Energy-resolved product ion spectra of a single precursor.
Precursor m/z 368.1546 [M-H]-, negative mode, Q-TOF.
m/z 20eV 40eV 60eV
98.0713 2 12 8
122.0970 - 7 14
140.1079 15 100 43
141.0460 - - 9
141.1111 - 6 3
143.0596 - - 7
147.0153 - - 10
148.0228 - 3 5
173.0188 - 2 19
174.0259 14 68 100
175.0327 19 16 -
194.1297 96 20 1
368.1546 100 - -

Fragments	140.1079 C8H14NO-, 122.0970 C8H12N-
Formula	C19H23N5OS
Smiles	CN(C)C(=O)C1(CNc2nn3cc(-c4ccccc4)nc3s2)CCCC1
Name	N,N-dimethyl-1-[({6-phenylimidazo[2,1-b][1,3,4]thiadiazol-2-yl}amino)methyl]cyclopentane-1-carboxamide
